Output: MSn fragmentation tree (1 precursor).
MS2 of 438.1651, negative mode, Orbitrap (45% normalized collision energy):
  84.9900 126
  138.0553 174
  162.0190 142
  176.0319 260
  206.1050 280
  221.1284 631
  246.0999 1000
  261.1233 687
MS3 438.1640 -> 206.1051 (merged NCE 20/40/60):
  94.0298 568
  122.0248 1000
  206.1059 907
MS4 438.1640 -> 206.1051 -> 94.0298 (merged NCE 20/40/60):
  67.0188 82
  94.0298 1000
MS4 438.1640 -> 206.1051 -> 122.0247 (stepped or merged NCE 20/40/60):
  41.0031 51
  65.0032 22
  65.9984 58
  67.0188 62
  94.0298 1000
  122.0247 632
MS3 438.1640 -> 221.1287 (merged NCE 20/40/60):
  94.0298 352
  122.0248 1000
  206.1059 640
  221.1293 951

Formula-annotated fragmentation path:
C21H23F3N3O4- -(C10H9F3NO2)-> C11H14N2O2- -(C6H10NO)-> C5H4NO-
C21H23F3N3O4- -(C10H9F3NO2)-> C11H14N2O2- -(C5H10N)-> C6H4NO2-
C21H23F3N3O4- -(C9H6F3NO2)-> C12H17N2O2-
{"adduct": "[M-H]-", "formula": "C21H24F3N3O4", "smiles": "COc1cn(CC(=O)Nc2ccc(OC(F)(F)F)cc2)c(CN2CCCCC2)cc1=O"}
